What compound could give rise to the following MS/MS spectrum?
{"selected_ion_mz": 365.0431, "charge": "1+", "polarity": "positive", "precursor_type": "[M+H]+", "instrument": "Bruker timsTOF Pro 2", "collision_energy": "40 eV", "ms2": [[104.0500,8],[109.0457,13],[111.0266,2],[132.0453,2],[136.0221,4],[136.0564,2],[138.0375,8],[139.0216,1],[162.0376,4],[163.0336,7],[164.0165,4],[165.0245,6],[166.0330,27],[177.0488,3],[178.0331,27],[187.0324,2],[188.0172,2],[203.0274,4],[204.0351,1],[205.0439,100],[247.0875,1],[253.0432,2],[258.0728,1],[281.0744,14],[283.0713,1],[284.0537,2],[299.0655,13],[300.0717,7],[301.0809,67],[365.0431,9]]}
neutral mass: 364.0352
precursor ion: C16H14FN2O3S2+
fragments: 301.0809 C16H14FN2OS+; 299.0655 C16H12FN2OS+; 281.0744 C16H13N2OS+
neutral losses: O2S (sulfur dioxide) to 301.0809
diagnostic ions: 109.0457 = fluorobenzyl
formula: C16H13FN2O3S2
rdbe: 11
groups: benzene ring, thiophene, pyrimidine, aryl fluoride
smiles: O=c1[nH]c(Cc2ccccc2F)nc2sc3c(c12)CCS(=O)(=O)C3
